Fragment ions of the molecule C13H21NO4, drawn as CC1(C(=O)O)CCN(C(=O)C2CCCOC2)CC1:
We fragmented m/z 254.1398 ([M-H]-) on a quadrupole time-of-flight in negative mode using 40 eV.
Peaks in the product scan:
High (over 30%): 142.0873 [C7H12NO2-] 180.1399 [C11H18NO-] 254.1405 [C13H20NO4-]
Mid (5 to 30%): 98.0606 [C5H8NO-] 128.0713 [C6H10NO2-] 210.1509 [C12H20NO2-]
